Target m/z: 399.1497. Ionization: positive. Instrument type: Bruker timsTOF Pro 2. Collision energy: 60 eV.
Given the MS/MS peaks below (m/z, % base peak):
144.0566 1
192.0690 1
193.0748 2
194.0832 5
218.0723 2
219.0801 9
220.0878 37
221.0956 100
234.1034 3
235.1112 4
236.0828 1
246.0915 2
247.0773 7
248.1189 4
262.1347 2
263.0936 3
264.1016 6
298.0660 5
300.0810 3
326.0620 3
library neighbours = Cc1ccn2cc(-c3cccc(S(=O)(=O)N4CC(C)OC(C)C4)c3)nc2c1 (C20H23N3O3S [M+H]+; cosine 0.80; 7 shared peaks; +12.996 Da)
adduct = [M+H]+
candidate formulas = C18H29Cl2FO4 (-0.7 ppm), C12H26F3N2O7P (-1.4 ppm), C20H22N4O3S (+2.9 ppm), C19H24ClFN2O4 (+3.9 ppm), C12H21F3N8O2S (-9.1 ppm); 146 CHNOPSFCl formulas within 10 ppm
formula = C20H22N4O3S
fragments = 300.0810 C15H14N3O2S+; 298.0660 C15H12N3O2S+; 263.0936 C15H11N4O+; 220.0878 C14H10N3+
smiles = CCC(C)NC(=O)c1ccc(Nc2ncnc3ccc(S(C)(=O)=O)cc23)cc1
